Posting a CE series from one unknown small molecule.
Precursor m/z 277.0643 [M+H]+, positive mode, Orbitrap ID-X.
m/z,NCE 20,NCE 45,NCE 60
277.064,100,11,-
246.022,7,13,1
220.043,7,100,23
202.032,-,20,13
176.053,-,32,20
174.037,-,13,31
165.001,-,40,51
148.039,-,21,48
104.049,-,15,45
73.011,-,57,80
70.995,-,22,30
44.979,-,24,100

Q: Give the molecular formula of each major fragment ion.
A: 246.022 C12H8NO3S+; 220.043 C11H10NO2S+; 202.032 C11H8NOS+; 176.053 C10H10NS+; 174.037 C10H8NS+
Q: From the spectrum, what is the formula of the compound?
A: C13H12N2O3S
Q: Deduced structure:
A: CNC(=O)c1sc(-c2cccc(C(=O)O)c2)nc1C
